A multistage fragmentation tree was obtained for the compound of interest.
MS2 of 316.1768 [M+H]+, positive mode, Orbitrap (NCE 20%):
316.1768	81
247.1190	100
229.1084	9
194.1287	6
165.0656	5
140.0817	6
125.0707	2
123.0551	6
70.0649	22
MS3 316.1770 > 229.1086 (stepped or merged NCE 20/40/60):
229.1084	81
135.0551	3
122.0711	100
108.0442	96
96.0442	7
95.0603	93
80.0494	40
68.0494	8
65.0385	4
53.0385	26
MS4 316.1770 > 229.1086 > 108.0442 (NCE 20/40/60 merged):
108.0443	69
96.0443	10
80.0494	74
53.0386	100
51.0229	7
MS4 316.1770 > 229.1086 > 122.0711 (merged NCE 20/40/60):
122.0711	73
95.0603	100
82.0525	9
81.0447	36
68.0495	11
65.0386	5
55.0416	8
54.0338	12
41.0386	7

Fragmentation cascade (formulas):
C16H22N5O2+ -(C4H9NO)-> C12H13N4O+ -(C6H7N3)-> C6H6NO+
C16H22N5O2+ -(C4H9NO)-> C12H13N4O+ -(C6H5NO)-> C6H8N3+
{"formula": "C16H21N5O2", "smiles": "Cc1cnn(CC(=O)NCc2ccncc2OC2CCNC2)c1"}
